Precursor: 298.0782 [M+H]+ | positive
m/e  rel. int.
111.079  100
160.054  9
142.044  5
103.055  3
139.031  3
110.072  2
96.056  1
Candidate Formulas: C13H16ClN3OS (+2.2 ppm), C11H9F6N3 (+2.9 ppm), C11H7N9O2 (-4.5 ppm), C10H11F4N3O3 (-9.2 ppm), C13H13ClFN3O2 (+9.7 ppm); 46 CHNOPSFCl formulas within 10 ppm
Formula: C13H16ClN3OS
Smiles: O=S(Cc1nnc(C)n1C)C(C)c1ccccc1Cl
Name: 3-{[1-(2-chlorophenyl)ethanesulfinyl]methyl}-4,5-dimethyl-4H-1,2,4-triazole
Instrument: Bruker timsTOF Pro 2
Collision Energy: 40 eV
Ccs: 159.7
